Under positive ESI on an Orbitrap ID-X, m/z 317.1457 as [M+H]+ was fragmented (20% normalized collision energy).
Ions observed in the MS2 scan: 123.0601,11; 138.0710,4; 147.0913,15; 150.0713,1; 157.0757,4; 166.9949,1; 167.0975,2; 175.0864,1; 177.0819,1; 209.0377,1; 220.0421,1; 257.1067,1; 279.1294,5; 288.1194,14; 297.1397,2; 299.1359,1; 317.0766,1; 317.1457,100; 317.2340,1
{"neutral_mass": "316.1387", "precursor_ion": "C18H19F2N2O+", "fragments": "288.1194 C17H16F2NO+; 279.1294 C18H16FN2+; 157.0757 C10H9N2+; 147.0913 C9H11N2+; 138.0710 C8H9FN+; 123.0601 C8H8F+", "formula": "C18H18F2N2O", "rdbe": "10", "groups": "amide; secondary amine; benzene ring; aryl fluoride", "smiles": "CC(C(=O)Nc1ccc2c(c1F)CCNC2)c1ccccc1F"}
